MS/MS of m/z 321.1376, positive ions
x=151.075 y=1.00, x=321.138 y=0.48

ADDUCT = [M+H]+
NEUTRAL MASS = 320.1307
CANDIDATE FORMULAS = C15H20N4O2S (-1.2 ppm), C10H21ClN8S (+1.5 ppm), C15H17F5N2 (-2.7 ppm), C7H19ClF2N8O2 (+4.9 ppm); 24 CHNOPSFCl formulas within 5 ppm
FORMULA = C15H20N4O2S
FRAGMENTS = 151.075 C9H11O2+
GROUPS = methoxy, tertiary amine, benzene ring, piperazine
NAME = 1-[(2,5-dimethoxyphenyl)methyl]-4-(1,3,4-thiadiazol-2-yl)piperazine
SMILES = COc1ccc(OC)c(CN2CCN(c3nncs3)CC2)c1
INSTRUMENT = Orbitrap ID-X
COLLISION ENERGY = NCE 15%
